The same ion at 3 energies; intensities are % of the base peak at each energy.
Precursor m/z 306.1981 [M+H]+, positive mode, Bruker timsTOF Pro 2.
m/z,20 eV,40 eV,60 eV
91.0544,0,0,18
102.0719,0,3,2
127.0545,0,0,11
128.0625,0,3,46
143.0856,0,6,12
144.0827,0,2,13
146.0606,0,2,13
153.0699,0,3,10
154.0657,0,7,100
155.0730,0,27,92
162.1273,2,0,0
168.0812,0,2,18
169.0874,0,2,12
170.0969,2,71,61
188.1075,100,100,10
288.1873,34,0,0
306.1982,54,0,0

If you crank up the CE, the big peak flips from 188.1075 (C12H14NO+) to 154.0657 (C11H8N+).
For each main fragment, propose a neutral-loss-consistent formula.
288.1873 C17H23FN3+, 188.1075 C12H14NO+, 170.0969 C12H12N+, 169.0874 C12H11N+, 168.0812 C12H10N+, 155.0730 C11H9N+, 154.0657 C11H8N+, 146.0606 C9H8NO+
Based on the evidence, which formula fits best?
C17H24FN3O
What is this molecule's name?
N-{[(2S,4S)-4-fluoropyrrolidin-2-yl]methyl}-5-methyl-2-(pyrrolidin-1-yl)benzamide
Deduced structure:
Cc1ccc(N2CCCC2)c(C(=O)NCC2CC(F)CN2)c1
